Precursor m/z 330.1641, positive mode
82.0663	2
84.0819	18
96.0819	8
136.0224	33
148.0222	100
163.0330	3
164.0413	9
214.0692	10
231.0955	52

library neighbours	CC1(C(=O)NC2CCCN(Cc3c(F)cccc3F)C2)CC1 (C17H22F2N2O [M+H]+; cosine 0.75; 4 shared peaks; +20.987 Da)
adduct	[M+H]+
formula	C18H23N3OS
groups	amide, secondary amine, benzene ring, thiazole
smiles	O=C(NCC1CC1)C1(NCc2nc3ccccc3s2)CCCC1
instrument	Bruker timsTOF Pro 2
collision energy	40 eV
ccs	181.8
